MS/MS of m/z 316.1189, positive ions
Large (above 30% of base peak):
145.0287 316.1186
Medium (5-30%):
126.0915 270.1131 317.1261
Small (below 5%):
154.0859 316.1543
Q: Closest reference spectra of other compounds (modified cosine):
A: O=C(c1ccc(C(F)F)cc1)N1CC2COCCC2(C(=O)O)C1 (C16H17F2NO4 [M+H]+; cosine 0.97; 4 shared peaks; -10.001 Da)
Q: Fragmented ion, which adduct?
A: [M+H]+
Q: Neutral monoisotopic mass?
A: 315.1107
Q: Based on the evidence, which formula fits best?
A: C17H17NO5
Q: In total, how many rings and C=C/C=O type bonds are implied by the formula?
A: 10
Q: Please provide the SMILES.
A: O=C(c1coc2ccccc12)N1CC2COCCC2(C(=O)O)C1
Q: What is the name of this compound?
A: (3aS,7aS)-2-(1-benzofuran-3-carbonyl)-octahydropyrano[3,4-c]pyrrole-7a-carboxylic acid
Q: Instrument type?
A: Bruker timsTOF Pro 2
Q: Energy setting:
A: 20 eV
Q: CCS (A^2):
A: 171.1
